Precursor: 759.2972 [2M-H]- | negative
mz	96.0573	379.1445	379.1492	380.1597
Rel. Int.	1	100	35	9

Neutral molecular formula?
C22H21FN2O3
Composition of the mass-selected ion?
C44H41F2N4O6-
Instrument:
Bruker timsTOF Pro 2
Which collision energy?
40 eV
Collision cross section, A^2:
268.3
